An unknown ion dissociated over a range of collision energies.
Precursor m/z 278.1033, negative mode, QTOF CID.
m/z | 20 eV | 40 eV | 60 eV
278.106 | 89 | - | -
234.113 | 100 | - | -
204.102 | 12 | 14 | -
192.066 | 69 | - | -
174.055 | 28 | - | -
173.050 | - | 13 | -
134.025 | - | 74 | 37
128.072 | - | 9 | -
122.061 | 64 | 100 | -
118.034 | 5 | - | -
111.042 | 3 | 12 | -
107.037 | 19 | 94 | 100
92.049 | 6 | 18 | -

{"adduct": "[M-H]-", "fragments": "234.113 C13H16NO3-, 204.102 C12H14NO2-, 192.066 C10H10NO3-, 174.055 C10H8NO2-, 173.050 C10H7NO2-, 134.025 C7H4NO2-, 122.061 C7H8NO-, 92.049 C6H6N-", "formula": "C14H17NO5", "smiles": "c1(C(=O)O)ccc(NC(=O)C2CCC(C)O2)cc1OC"}
